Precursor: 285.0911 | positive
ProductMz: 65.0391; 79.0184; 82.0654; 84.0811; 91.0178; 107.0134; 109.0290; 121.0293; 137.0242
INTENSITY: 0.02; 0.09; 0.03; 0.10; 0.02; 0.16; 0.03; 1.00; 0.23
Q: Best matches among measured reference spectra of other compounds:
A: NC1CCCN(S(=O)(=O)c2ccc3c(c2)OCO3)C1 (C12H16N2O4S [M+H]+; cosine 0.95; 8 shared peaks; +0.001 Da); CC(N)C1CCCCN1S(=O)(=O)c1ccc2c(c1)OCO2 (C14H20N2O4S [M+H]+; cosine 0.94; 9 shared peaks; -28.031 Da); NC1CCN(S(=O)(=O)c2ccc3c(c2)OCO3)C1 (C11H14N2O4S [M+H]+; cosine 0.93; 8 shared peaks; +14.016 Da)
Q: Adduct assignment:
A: [M+H]+
Q: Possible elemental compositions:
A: C12H16N2O4S (+2.6 ppm), C10H18FO6P (+4.6 ppm), C12H19ClF2OS (+8.8 ppm); 41 CHNOPSFCl formulas within 10 ppm
Q: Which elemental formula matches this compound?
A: C12H16N2O4S
Q: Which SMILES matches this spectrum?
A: C1(C)C(N)CCN1S(=O)(=O)c1ccc2c(c1)OCO2
Q: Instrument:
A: Bruker timsTOF Pro 2
Q: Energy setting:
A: 60 eV
Q: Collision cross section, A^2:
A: 163.4
